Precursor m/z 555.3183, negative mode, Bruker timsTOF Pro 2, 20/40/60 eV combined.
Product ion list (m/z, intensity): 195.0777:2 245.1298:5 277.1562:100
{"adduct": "[2M-H]-", "formula": "C15H22N2O3", "fragments": "277.1562 C15H21N2O3-; 245.1298 C14H17N2O2-", "rdbe": "6", "smiles": "C(=O)(c1cncc(O)c1)N(CCOC)C1CCC(C)C1"}
